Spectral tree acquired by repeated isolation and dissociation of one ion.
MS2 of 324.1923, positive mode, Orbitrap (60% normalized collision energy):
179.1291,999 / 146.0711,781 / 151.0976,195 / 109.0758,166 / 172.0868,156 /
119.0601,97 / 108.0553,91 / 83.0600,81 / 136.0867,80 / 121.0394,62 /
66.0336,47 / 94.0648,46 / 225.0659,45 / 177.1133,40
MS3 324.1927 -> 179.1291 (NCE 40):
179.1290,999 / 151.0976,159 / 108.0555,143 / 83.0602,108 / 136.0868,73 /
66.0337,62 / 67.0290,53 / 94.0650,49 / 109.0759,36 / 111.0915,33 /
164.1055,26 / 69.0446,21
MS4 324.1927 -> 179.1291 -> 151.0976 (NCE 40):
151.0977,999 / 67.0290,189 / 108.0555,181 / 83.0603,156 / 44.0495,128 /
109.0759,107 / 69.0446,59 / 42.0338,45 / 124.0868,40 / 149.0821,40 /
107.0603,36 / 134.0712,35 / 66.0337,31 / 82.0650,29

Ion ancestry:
C17H22N7+ -(C8H7N3)-> C9H15N4+ -(C2H4)-> C7H11N4+
Question: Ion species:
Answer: [M+H]+
Question: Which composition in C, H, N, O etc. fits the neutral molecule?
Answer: C17H21N7
Question: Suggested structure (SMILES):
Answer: CCNc1cc(C)nc(N2CCN(c3cc(C#N)ccn3)CC2)n1
